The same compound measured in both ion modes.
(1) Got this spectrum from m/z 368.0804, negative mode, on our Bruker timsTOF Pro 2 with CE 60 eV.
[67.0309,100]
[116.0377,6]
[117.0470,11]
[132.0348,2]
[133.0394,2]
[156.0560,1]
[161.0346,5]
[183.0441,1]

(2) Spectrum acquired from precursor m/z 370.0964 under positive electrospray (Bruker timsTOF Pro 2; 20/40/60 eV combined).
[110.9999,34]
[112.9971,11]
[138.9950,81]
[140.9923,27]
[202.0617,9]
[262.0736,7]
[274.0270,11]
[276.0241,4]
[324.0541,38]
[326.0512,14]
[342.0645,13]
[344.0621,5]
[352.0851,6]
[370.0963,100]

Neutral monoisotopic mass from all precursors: 369.0877 from 368.0804 as [M-H]-; 369.0891 from 370.0964 as [M+H]+.
formula: C19H16ClN3O3
fragments: from the [M+H]+ precursor, 342.0645 C17H13ClN3O3+; 324.0541 C17H11ClN3O2+; 274.0270 C14H9ClNO3+; 138.9950 C7H4ClO+; 110.9999 C6H4Cl+
smiles: CCOC(=O)c1ccc(-n2ccnc2)c(NC(=O)c2ccc(Cl)cc2)c1
